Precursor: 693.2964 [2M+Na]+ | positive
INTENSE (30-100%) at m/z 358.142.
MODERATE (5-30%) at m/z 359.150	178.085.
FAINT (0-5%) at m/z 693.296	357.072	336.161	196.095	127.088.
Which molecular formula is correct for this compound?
C18H22FNO4
What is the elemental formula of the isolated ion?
C36H44F2N2NaO8+
Key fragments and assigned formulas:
358.142 C18H22FNNaO4+, 196.095 C8H15NNaO3+, 178.085 C8H13NNaO2+
Putative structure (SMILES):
O=C(O)CCN(CC1CCCO1)C(=O)C1CCc2cc(F)ccc21
What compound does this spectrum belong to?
3-[1-(5-fluoro-2,3-dihydro-1H-inden-1-yl)-N-[(oxolan-2-yl)methyl]formamido]propanoic acid
Instrument:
Bruker timsTOF Pro 2
CE:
20/40/60 eV combined
Collision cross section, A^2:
247.9
